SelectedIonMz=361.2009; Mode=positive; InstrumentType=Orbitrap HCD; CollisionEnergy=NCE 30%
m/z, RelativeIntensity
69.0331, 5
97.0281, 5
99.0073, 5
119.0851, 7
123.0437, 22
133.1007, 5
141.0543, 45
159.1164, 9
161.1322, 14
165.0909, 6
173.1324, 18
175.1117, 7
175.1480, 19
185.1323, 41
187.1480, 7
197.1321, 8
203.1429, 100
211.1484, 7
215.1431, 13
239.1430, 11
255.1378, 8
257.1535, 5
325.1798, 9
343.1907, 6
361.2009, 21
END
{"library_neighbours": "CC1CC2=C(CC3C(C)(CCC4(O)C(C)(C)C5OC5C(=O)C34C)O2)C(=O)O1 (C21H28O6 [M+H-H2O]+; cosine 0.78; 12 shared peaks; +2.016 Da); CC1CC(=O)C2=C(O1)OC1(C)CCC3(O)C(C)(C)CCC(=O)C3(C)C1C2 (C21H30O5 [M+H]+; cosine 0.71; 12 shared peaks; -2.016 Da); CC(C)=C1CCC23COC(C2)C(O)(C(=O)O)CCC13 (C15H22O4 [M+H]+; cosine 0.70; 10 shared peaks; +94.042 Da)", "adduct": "[M+H]+", "neutral_mass": "360.1937", "formula": "C21H28O5", "precursor_ion": "C21H29O5+", "class": "Organoheterocyclic compounds / Naphthopyrans", "smiles": "CC1CC(=O)C2=C(O1)OC1(C)CCC3C(C)(C)C4OC4C(=O)C3(C)C1C2"}
